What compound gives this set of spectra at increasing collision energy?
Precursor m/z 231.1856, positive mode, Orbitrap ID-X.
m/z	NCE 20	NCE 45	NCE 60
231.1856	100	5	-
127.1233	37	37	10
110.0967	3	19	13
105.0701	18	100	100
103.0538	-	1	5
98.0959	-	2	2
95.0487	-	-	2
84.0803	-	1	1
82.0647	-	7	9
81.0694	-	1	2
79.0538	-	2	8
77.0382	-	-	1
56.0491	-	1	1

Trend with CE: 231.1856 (C15H23N2+) dominant early, 105.0701 (C8H9+) dominant late.
1. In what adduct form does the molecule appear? [M+H]+
2. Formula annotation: C15H22N2
3. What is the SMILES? CC(NC1CN2CCC1CC2)c1ccccc1
